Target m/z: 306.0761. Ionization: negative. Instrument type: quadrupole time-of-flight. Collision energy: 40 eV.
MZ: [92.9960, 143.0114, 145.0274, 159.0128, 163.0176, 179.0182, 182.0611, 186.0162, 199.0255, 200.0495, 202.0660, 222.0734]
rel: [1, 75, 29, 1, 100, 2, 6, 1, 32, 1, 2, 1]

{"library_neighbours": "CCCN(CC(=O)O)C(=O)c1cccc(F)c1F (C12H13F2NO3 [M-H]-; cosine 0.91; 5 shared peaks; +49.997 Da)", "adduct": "[M-H]-", "candidate_formulas": "C12H14N5O3P (-0.2 ppm), C13H13F4NO3 (+0.7 ppm), C10H18Cl2F3N3 (+1.3 ppm), C7H14F4N5O2P (+4.1 ppm); 54 CHNOPSFCl formulas within 10 ppm", "formula": "C13H13F4NO3", "groups": "carboxylic acid; amide; benzene ring; trifluoromethyl; aryl fluoride", "smiles": "CC(C)C(NC(=O)c1cccc(C(F)(F)F)c1F)C(=O)O"}
